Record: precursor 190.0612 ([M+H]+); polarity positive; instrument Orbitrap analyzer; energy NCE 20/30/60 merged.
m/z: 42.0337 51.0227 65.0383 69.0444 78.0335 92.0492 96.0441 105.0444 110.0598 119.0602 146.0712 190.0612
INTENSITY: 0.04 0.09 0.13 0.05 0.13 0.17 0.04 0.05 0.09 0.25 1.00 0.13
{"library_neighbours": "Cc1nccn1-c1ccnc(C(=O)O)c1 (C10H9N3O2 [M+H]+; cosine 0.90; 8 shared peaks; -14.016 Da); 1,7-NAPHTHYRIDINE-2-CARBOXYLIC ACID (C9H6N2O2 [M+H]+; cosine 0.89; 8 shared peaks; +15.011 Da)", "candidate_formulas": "C9H7N3O2 (+0.5 ppm), C6H11ClF3N (+3.8 ppm), C4H10F3N3S (-4.4 ppm)", "formula": "C9H7N3O2", "fragments": "146.0712 C8H8N3+, 96.0441 C5H6NO+, 78.0335 C5H4N+, 69.0444 C3H5N2+", "smiles": "c1(C(=O)O)ccc(-n2ccnc2)cn1"}
